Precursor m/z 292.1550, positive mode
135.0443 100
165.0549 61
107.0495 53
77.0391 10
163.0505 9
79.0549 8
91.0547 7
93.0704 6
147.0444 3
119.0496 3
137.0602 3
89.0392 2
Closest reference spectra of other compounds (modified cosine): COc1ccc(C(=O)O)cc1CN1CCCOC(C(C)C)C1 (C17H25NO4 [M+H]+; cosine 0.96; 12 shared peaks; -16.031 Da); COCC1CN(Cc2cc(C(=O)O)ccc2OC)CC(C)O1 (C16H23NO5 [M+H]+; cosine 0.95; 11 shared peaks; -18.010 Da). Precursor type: [M+H]+. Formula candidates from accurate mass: C13H22FNO5 (-1.6 ppm), C9H18F5N5 (-1.8 ppm), C16H21NO4 (+2.3 ppm), C14H26FNS2 (-4.6 ppm), C10H22N5O3P (+5.8 ppm); 17 CHNOPSFCl formulas within 10 ppm. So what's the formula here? C16H21NO4. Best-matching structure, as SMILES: COc1ccc(C(=O)O)cc1CN1CCOC2CCCC21. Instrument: Bruker timsTOF Pro 2. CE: 40 eV. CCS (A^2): 168.1.
